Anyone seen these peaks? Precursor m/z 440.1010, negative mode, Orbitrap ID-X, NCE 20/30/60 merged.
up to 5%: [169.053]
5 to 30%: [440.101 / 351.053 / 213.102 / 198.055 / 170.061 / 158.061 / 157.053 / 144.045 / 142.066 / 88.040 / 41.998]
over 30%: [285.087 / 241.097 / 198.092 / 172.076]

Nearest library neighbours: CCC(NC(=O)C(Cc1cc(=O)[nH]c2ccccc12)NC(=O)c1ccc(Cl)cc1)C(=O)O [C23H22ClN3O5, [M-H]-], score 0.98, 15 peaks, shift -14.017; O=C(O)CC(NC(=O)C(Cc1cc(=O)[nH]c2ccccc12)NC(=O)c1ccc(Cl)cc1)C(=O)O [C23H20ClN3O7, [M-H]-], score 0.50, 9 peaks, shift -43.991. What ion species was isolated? [M-H]-. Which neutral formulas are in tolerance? C16H20F4N3O5P (+1.4 ppm), C22H20ClN3O5 (-2.0 ppm), C15H25ClF4NO5P (-2.8 ppm), C13H21F2N7O4S2 (+4.1 ppm); 130 CHNOPSFCl formulas within 5 ppm. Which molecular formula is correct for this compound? C22H20ClN3O5. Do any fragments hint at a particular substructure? 41.998 = cyanate. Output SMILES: CC(NC(=O)C(Cc1cc(=O)[nH]c2ccccc12)NC(=O)c1ccc(Cl)cc1)C(=O)O.
